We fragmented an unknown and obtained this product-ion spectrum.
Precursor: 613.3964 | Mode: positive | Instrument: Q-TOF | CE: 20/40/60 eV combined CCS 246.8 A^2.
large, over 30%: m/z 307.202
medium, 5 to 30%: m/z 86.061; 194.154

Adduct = [2M+H]+
Neutral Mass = 306.1943
Formula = C17H26N2O3
Smiles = c1(C(C)(C)C)ccc(OCCNC(=O)C2CC(O)CN2)cc1
